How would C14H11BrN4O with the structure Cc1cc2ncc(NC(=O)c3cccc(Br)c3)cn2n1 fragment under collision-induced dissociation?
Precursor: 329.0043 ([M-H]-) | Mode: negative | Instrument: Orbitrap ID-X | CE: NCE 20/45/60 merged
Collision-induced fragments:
(41.9980,5)[CNO-] (78.9182,79)[Br-] (159.0305,12)[C7H3N4O-] (173.0461,20)[C8H5N4O-]
(301.9925,3) (313.9802,7)[C13H7BrN4O-] (329.0032,100)[C14H10BrN4O-]
